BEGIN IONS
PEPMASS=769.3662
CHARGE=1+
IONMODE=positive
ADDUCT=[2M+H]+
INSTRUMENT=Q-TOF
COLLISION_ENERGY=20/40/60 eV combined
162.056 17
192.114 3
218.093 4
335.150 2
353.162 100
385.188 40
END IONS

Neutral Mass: 384.1798
Precursor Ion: C40H49N8O8+
Fragments: 353.162 C19H21N4O3+, 218.093 C11H12N3O2+, 162.056 C9H8NO2+
Formula: C20H24N4O4
Rdbe: 11
Groups: ester; amide; methoxy; urea; benzene ring
Smiles: c1ccc(N2CCCNC2=O)cc1NC(=O)c1[nH]c(CC)c(C(=O)OC)c1C
